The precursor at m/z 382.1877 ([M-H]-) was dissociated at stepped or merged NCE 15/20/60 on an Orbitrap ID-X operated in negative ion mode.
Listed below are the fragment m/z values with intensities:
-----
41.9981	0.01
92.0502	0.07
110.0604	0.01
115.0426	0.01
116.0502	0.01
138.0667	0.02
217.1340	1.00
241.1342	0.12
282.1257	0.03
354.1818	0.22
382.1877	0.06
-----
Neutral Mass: 383.1957
Candidate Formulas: C20H33NO2S2 (-0.8 ppm), C15H25F4N5O2 (+1.4 ppm), C20H25N5O3 (-2.0 ppm), C13H30N5O6P (+4.2 ppm), C15H28F3N5OS (-4.4 ppm); 28 CHNOPSFCl formulas within 5 ppm
Formula: C20H25N5O3
Precursor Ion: C20H24N5O3-
Smiles: O=C(Nc1ccc(C(=O)N2CCCCCC2)cc1)c1cn(C2CCOC2)nn1
